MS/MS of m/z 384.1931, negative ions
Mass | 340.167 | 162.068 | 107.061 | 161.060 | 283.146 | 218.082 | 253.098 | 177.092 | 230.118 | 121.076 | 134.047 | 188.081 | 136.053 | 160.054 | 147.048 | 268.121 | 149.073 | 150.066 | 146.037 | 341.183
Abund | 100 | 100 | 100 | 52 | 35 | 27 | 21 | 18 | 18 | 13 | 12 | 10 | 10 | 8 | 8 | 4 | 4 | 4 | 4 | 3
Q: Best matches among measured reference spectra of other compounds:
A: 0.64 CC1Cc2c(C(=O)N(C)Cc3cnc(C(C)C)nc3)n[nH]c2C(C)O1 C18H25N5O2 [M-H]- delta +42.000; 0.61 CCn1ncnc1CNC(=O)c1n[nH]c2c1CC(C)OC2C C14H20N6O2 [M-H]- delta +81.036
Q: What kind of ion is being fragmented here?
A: [M-H]-
Q: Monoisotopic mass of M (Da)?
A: 385.2002
Q: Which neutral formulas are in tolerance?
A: C21H27N3O4 (+0.6 ppm), C18H31ClF3NO2 (+2.2 ppm), C11H28FN9O3S (-4.2 ppm); 63 CHNOPSFCl formulas within 10 ppm
Q: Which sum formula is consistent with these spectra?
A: C21H27N3O4
Q: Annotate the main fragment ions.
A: 340.167 C19H22N3O3-, 253.098 C15H13N2O2-, 218.082 C12H12NO3-, 177.092 C11H13O2-, 162.068 C8H8N3O-, 160.054 C8H6N3O-, 136.053 C6H6N3O-, 107.061 C6H7N2-
Q: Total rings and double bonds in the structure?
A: 10
Q: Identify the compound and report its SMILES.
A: COc1cc(CC2CN(C(=O)c3n[nH]c4c3CC(C)OC4C)C2)cc(OC)c1
Q: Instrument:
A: Bruker timsTOF Pro 2
Q: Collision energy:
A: 40 eV
Q: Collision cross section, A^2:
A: 198.7
